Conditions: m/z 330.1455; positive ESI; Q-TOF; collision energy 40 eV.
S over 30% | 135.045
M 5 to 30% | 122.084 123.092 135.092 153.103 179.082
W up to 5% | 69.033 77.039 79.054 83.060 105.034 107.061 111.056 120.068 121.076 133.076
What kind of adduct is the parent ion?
[M+H]+
Neutral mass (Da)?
329.1376
Suggest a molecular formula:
C17H19N3O4
Major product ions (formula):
179.082 C9H11N2O2+, 153.103 C8H13N2O+, 135.045 C8H7O2+
List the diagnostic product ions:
135.045 = methylenedioxybenzyl or methoxybenzoyl; 77.039 = phenyl
Structure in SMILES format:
Cn1ccnc1C1OCCC1C(=O)NCc1ccc2c(c1)OCO2
